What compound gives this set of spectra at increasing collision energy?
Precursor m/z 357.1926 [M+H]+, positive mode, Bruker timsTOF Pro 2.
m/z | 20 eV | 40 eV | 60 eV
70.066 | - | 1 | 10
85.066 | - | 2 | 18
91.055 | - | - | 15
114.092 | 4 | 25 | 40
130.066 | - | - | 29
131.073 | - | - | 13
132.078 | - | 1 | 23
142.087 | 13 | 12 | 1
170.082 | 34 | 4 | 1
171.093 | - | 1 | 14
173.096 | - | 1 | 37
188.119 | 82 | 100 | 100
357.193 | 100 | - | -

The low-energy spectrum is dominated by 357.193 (C19H25N4O3+), the high-energy spectrum by 188.119 (C11H14N3+).
Based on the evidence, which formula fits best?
C19H24N4O3
Compound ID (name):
2-(3-hydroxy-2-oxoazepan-1-yl)-N-[1-methyl-3-(2-methylphenyl)-1H-pyrazol-5-yl]acetamide
Report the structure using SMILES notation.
N1(CC(=O)Nc2cc(-c3ccccc3C)nn2C)CCCCC(O)C1=O
